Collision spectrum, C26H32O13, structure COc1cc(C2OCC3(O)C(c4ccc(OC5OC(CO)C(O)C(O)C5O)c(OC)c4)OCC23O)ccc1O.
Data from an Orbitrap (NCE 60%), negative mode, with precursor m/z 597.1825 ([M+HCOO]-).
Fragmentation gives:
58.006;25 C2H2O2-, 117.034;16 C8H5O-, 145.029;55 C9H5O2-, 146.037;16 C9H6O2-, 147.045;18 C9H7O2-, 148.016;27 C8H4O3-, 150.032;13 C8H6O3-, 153.055;35 C8H9O3-, 161.024;44 C9H5O3-, 162.032;96 C9H6O3-, 163.040;100 C9H7O3-, 178.027;26 C9H6O4-, 180.042;32 C9H8O4-, 181.050;14 C9H9O4-, 193.050;17 C10H9O4-, 195.066;88 C10H11O4-
